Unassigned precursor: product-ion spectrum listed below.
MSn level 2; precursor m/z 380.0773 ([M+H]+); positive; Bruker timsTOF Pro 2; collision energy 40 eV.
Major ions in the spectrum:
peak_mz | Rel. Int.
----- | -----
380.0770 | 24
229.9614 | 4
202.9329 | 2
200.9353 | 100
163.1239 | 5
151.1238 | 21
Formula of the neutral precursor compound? C17H19BrFN3O. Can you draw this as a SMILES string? CC(C)c1nc2c(n1C)CCN(C(=O)c1ccc(F)cc1Br)C2.
